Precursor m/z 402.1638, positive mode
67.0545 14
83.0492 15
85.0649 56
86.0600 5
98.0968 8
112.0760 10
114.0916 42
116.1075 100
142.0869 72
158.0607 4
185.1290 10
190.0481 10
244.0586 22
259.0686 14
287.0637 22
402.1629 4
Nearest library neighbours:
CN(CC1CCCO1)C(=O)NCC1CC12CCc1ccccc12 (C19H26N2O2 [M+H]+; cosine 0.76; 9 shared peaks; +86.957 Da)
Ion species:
[M+H]+
Possible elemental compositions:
C18H22F3N3O4 (+0.7 ppm), C16H27N5O3S2 (+2.5 ppm), C14H24N7O5P (-2.8 ppm), C21H21F6N (-3.2 ppm), C11H25F2N9OS2 (-6.6 ppm); 114 CHNOPSFCl formulas within 10 ppm
Anyone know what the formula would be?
C18H22F3N3O4
Give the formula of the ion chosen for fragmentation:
C18H23F3N3O4+
Translate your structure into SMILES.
CN(C(=O)NC1CCN(c2cccc(OC(F)(F)F)c2)C1=O)C1CCCOC1
Which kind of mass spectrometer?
Bruker timsTOF Pro 2
Collision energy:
40 eV
CCS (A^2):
192.4
